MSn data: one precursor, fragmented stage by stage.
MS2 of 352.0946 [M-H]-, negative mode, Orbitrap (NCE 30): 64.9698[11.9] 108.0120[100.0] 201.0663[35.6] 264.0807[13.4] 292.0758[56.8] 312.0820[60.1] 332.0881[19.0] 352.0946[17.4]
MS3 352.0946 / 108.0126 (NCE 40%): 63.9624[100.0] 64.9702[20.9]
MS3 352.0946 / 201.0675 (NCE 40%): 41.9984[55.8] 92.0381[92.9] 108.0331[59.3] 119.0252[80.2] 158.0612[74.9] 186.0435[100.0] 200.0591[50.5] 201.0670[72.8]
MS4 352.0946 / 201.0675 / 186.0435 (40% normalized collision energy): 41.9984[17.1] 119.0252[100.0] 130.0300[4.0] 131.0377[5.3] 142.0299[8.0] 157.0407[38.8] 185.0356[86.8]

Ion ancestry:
C13H17F3N3O3S-, minus C11H11F3N2O gives C2H6NO2S-
- Molecular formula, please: C13H18F3N3O3S
- Structure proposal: CCC(CC(F)(F)F)C(=O)Nc1ccc(S(=O)(=O)N(C)C)cn1
